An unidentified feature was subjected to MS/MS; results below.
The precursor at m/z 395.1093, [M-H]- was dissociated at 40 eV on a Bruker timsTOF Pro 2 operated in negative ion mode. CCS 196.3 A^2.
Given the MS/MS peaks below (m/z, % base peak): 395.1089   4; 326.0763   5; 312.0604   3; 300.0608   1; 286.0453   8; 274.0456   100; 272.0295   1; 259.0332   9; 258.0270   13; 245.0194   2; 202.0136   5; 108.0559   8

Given [M-H]-, one obtains M = 395.1093 + 1.0073 = 396.1166 Da.
10 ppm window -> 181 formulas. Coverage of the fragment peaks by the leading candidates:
C18H19ClF2N4O2 +0.3 ppm, 100%
C12H25N6O3PS2 -0.4 ppm, 100%
C19H17FN6OS -0.7 ppm, 100%
C17H20N2O9 -0.8 ppm, 100%
Both C19H17FN6OS and C17H20N2O9 account for the product ions equally. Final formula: C19H17FN6OS (-0.7 ppm, RDBE 14).
Top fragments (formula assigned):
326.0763 C17H13FN3OS-, loss of C2H3N3
286.0453 C14H9FN3OS-, loss of C5H7N3
274.0456 C13H9FN3OS-, loss of C6H7N3
108.0559 C5H6N3-, loss of C14H10FN3OS
Fragments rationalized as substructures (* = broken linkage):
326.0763 *C1CCCN1Cc1nc2cc(-c3ccc(F)cc3)sc2c(=O)[nH]1
286.0453 *CN(*)Cc1nc2cc(-c3ccc(F)cc3)sc2c(=O)[nH]1
274.0456 *N(*)Cc1nc2cc(-c3ccc(F)cc3)sc2c(=O)[nH]1
108.0559 *CCC(*)c1ncn[nH]1
Solution: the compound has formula C19H17FN6OS and SMILES O=c1[nH]c(CN2CCCC2c2ncn[nH]2)nc2cc(-c3ccc(F)cc3)sc12.
